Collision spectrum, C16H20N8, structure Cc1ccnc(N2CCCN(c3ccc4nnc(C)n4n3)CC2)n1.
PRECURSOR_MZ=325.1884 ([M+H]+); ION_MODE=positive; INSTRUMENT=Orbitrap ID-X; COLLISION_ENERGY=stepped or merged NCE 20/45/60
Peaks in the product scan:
325.1879 999 C16H21N8+
190.1084 90 C9H12N5+
188.0928 187 C9H10N5+
162.0772 144 C7H8N5+
150.1023 184 C8H12N3+
148.0867 96 C8H10N3+
136.0867 63 C7H10N3+
122.0711 184 C6H8N3+
